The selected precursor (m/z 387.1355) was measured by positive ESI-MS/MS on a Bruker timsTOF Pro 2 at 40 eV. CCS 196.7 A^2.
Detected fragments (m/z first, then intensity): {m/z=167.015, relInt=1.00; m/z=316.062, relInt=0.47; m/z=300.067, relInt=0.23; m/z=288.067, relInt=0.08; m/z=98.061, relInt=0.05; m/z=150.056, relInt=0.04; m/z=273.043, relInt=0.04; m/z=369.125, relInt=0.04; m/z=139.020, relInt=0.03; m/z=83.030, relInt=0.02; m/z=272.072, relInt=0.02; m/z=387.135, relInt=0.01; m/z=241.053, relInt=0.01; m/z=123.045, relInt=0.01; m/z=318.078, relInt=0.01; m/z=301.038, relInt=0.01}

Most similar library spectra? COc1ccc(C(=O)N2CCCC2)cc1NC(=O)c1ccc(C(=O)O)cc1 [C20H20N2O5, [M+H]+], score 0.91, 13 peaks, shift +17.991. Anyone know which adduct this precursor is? [M+H]+. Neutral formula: C20H19FN2O5. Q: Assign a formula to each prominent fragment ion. 316.062 C16H11FNO5+, 300.067 C16H11FNO4+, 167.015 C8H4FO3+. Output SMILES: COc1ccc(C(=O)N2CCCC2)cc1NC(=O)c1ccc(C(=O)O)cc1F.
